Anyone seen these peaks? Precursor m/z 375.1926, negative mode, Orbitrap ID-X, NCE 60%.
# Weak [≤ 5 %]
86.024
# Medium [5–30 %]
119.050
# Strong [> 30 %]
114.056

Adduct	[M-H]-
Candidate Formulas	C20H28N2O5 (+0.1 ppm), C10H26F2N8O5 (+1.2 ppm), C21H29FN2OS (+3.8 ppm), C10H29FN8O4S (-4.7 ppm); 34 CHNOPSFCl formulas within 5 ppm
Formula	C20H28N2O5
Fragments	119.050 C8H7O-; 114.056 C5H8NO2-; 86.024 C3H4NO2-
Class	Amino acids, peptides, and analogues
Groups	carboxylic acid, amide, alcohol, benzene ring, pyrrolidine
Smiles	CC(C)C(C(=O)N1CCCC1C(=O)O)N(C)C(=O)C(O)Cc1ccccc1
